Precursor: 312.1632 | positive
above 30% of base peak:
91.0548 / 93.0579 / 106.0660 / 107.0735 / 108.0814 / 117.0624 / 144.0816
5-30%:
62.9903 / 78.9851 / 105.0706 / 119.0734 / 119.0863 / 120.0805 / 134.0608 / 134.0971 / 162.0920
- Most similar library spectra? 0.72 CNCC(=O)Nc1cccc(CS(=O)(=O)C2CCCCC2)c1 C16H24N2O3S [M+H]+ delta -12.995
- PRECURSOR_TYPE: [M+H]+
- Neutral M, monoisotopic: 311.1555
- What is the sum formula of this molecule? C16H25NO3S
- Annotated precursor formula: C16H26NO3S+
- What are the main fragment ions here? 144.0816 C10H10N+; 108.0814 C7H10N+; 107.0735 C7H9N+; 93.0579 C6H7N+; 91.0548 C7H7+
- Substructures: amide, sulfone, benzene ring
- Output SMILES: c1ccc(C)cc1N(C(=O)C(C)S(C)(=O)=O)C(CC)CC
- Which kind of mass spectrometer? Bruker timsTOF Pro 2
- CE: 60 eV
- Collision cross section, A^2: 169.2
